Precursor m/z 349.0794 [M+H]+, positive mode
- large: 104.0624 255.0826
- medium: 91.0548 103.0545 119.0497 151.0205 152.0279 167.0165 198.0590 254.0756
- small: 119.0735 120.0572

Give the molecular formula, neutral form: C15H16N4O2S2. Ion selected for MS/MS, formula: C15H17N4O2S2+. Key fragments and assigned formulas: 255.0826 C14H13N3S+, 254.0756 C14H12N3S+, 198.0590 C9H12NO2S+, 167.0165 C8H7O2S+, 152.0279 C6H6N3S+, 151.0205 C8H7OS+, 104.0624 C8H8+, 103.0545 C8H7+. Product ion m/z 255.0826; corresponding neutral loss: CH4NO2S. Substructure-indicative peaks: 91.0548 = benzyl/tropylium. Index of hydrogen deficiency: 10. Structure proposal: O=S(=O)(Cc1ccc(CNc2ncnc3ccsc23)cc1)NC. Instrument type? Bruker timsTOF Pro 2. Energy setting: 40 eV. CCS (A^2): 176.8.
